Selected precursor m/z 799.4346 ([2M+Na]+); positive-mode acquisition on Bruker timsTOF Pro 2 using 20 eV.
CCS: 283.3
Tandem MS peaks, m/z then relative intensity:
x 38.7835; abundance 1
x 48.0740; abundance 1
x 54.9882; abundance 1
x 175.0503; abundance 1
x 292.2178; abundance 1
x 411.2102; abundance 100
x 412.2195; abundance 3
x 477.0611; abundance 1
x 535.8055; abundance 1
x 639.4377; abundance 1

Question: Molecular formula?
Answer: C19H28N6O3
Question: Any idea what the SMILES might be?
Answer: Cn1cc(C2C(CNc3cc(=O)n(C)c(=O)n3C)CC(=O)N2C(C)(C)C)cn1
